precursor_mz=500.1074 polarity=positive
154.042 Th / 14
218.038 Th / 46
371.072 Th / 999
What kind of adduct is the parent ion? [M+H]+
Molecule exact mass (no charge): 499.1016
So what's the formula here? C22H22ClN7OS2
Which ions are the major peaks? 371.072 C18H16ClN4OS+, 218.038 C10H8N3OS+
Number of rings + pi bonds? 15
Report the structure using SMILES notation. c1cccc(-n2c(CNc3ccc(C)c(Cl)c3)nnc2SCC(=O)Nc2nnc(CC)s2)c1
Instrument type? Orbitrap ID-X
Which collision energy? 20% (normalized)
